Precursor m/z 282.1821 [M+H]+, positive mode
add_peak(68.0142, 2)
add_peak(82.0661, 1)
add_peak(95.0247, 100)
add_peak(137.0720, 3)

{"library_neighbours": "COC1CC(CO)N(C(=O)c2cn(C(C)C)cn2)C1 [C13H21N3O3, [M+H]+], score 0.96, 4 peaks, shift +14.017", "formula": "C14H23N3O3", "fragments": "137.0720 C7H9N2O+; 95.0247 C4H3N2O+", "groups": "amide; methoxy; pyrrolidine; imidazole", "name": "4-[(2S,4R)-4-methoxy-2-(methoxymethyl)pyrrolidine-1-carbonyl]-1-(propan-2-yl)-1H-imidazole", "smiles": "COCC1CC(OC)CN1C(=O)c1cn(C(C)C)cn1", "instrument": "Bruker timsTOF Pro 2", "collision_energy": "60 eV", "ccs": "166.2"}
